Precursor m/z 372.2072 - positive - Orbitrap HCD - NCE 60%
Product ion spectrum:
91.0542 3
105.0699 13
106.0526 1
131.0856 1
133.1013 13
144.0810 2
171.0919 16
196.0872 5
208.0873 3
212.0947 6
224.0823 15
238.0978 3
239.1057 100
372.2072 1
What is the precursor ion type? [M+H]+. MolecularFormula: C24H25N3O. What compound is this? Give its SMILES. COc1ccc(-n2cnc3cc(NCc4ccc(C(C)C)cc4)ccc32)cc1.
